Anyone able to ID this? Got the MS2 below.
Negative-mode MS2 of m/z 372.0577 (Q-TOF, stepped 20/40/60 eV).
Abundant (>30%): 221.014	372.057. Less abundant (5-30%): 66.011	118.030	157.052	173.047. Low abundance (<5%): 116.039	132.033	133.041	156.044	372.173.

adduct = [M-H]-
neutral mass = 373.0645
precursor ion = C16H11FN5O3S-
formula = C16H12FN5O3S
rdbe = 13
groups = amide; aniline nitrogen; sulfonamide; benzene ring; aryl fluoride
smiles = O=C(NCc1ccccc1F)c1nc2n(n1)-c1ccccc1S(=O)(=O)N2
